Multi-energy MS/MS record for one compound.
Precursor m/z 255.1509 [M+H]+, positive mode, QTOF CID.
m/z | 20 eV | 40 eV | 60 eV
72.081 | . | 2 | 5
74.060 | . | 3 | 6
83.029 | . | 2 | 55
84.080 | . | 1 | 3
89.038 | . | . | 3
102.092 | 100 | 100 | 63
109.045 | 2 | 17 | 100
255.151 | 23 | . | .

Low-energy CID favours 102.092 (C5H12NO+), whereas high-energy CID favours 109.045 (C7H6F+).
Q: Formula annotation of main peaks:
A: 109.045 C7H6F+; 102.092 C5H12NO+
Q: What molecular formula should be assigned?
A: C13H19FN2O2
Q: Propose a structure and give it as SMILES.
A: CCN(CCO)CC(=O)NCc1ccc(F)cc1
